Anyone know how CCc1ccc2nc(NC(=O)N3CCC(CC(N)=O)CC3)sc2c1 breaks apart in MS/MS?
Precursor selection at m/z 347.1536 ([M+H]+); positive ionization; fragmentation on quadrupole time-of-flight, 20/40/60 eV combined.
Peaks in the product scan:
- large: 126.092 [C7H12NO+]; 143.119 [C7H15N2O+]; 205.044 [C10H9N2OS+]
- medium: 82.065 [C5H8N+]; 95.024; 177.012 [C8H5N2OS+]; 199.017; 207.040
CCS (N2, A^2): 186.2
